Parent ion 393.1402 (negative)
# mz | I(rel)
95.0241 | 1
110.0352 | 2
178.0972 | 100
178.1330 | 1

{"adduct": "[M-H]-", "formula": "C18H23FN4O3S", "groups": "sulfonamide, benzene ring, piperidine, pyrimidine, aryl fluoride", "smiles": "Cc1cc(S(=O)(=O)NCCOc2cc(N3CCCCC3)ncn2)ccc1F", "instrument": "Orbitrap ID-X", "collision_energy": "merged NCE 15/20/60"}
